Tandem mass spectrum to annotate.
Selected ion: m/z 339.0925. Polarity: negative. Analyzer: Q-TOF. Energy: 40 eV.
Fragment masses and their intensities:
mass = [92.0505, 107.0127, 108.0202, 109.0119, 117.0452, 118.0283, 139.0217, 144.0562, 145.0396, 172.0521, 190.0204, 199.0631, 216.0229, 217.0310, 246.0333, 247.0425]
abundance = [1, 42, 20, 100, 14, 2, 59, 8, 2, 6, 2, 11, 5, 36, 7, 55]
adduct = [M-H]-
neutral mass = 340.0994
precursor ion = C17H15N4O2S-
fragments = 247.0425 C11H9N3O2S-, 199.0631 C10H7N4O-, 139.0217 C7H7OS-, 109.0119 C6H5S-, 108.0202 C4H2N3O-
formula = C17H16N4O2S
rdbe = 12
groups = amide, pyridine, thiophene, pyrazole
smiles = O=C(Nc1cnn(Cc2ccncc2)c1)c1cc2c(s1)CCOC2
